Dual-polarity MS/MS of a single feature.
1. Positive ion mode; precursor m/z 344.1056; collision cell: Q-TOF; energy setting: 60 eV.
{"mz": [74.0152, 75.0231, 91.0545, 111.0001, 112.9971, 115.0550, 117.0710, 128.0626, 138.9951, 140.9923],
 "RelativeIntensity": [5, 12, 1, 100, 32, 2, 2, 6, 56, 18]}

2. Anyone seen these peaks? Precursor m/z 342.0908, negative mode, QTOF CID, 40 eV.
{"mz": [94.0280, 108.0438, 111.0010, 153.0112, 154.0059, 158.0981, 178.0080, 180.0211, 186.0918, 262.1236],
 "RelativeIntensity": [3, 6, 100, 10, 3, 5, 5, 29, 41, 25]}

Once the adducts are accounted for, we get 343.0983 from 344.1056 as [M+H]+, 343.0981 from 342.0908 as [M-H]-.
1. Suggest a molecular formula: C19H18ClNO3
2. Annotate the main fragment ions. from the [M+H]+ precursor, 138.9951 C7H4ClO+; 128.0626 C10H8+; 111.0001 C6H4Cl+; 75.0231 C6H3+; 74.0152 C6H2+
3. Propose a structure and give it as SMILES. O=C(O)c1ccccc1C1CCN(C(=O)c2ccc(Cl)cc2)CC1
